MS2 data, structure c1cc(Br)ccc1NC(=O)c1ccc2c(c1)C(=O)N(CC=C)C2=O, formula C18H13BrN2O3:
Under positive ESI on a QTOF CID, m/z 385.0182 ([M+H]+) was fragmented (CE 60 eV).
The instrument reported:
major [30-100%]: m/z 103.0188 [C7H3O+]
moderate [5-30%]: m/z 214.0512 [C12H8NO3+] / 186.0557 [C11H8NO2+] / 158.0609 [C10H8NO+] / 75.0242 [C6H3+] / 74.0163 [C6H2+]
minor [0-5%]: m/z 142.0658 [C10H8N+] / 130.0660 [C9H8N+]
CCS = 190.4
